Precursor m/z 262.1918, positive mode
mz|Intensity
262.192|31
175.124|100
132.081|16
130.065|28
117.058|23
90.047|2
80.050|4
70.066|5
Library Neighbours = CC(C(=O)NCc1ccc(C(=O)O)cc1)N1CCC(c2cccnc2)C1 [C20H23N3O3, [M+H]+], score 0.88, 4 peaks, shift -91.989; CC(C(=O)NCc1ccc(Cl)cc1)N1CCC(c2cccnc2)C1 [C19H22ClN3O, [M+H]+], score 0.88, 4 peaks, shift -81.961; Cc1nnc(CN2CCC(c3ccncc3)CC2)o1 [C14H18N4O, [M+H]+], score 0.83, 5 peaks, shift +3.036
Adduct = [M+H]+
Formula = C15H23N3O
Fragments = 175.124 C11H15N2+, 132.081 C9H10N+, 130.065 C9H8N+, 117.058 C8H7N+, 80.050 C5H6N+, 70.066 C4H8N+
Smiles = CCCNC(=O)CN1CCC(c2ccncc2)CC1
Instrument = Bruker timsTOF Pro 2
Collision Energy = stepped 20/40/60 eV
Ccs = 172.2
